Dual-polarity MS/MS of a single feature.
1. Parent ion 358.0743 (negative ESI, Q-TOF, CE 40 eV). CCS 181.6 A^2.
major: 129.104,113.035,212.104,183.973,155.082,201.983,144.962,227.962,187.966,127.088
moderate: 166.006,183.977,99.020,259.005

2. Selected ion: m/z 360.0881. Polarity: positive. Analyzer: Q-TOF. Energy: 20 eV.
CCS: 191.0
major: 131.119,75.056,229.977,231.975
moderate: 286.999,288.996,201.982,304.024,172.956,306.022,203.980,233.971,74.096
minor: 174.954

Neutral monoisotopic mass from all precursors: 359.0816 from 358.0743 as [M-H]-, 359.0808 from 360.0881 as [M+H]+.
1. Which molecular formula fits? C15H19Cl2N3O3
2. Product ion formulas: from the [M+H]+ precursor, 286.999 C11H9Cl2N2O3+; 229.977 C9H6Cl2NO2+; 201.982 C8H6Cl2NO+; 131.119 C6H15N2O+; 75.056 C2H7N2O+
3. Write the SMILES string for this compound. c1(Cl)ccc(C(=O)NCC(=O)NCC(=O)NC(C)(C)C)cc1Cl
